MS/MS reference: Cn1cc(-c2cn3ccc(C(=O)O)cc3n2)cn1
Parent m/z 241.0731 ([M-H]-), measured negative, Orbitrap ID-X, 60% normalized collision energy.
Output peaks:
picco 91.0295: 64.8
picco 131.0689: 46.9
picco 147.0668: 42.4
picco 155.0480: 100.0
picco 181.0511: 49.3 C10H5N4-
picco 197.0822: 58.3 C11H9N4-
